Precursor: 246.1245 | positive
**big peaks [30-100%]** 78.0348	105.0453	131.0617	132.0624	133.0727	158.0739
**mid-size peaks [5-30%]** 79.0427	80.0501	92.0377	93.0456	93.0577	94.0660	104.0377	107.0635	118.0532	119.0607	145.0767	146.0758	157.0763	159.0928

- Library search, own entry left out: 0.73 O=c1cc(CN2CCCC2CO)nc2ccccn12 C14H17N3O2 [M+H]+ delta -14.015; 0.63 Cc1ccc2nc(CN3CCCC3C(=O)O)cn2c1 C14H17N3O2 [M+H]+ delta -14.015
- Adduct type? [M+H]+
- Formula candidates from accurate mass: C8H18F3N3S (-0.5 ppm), C13H15N3O2 (+3.3 ppm), C7H17F2N3O4 (-6.1 ppm); 10 CHNOPSFCl formulas within 10 ppm
- Chemical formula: C13H15N3O2
- Determine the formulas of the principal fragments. 131.0617 C8H7N2+, 105.0453 C6H5N2+, 78.0348 C5H4N+
- Elucidated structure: CC1CC(C(=O)O)CN(c2cnccc2C#N)C1
- Proposed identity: 1-(4-cyanopyridin-3-yl)-5-methylpiperidine-3-carboxylic acid
- Which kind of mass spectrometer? Bruker timsTOF Pro 2
- Which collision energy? 60 eV
- CCS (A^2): 156.2
